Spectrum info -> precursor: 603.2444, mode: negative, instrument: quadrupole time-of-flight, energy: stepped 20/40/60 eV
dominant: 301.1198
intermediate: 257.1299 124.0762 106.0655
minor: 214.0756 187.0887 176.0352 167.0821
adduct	[2M-H]-
formula	C16H18N2O4
groups	carboxylic acid, amide, benzene ring
smiles	Cc1ccc(C(=O)O)cc1NC(=O)c1nc(C(C)C)oc1C
name	4-methyl-3-[5-methyl-2-(propan-2-yl)-1,3-oxazole-4-amido]benzoic acid
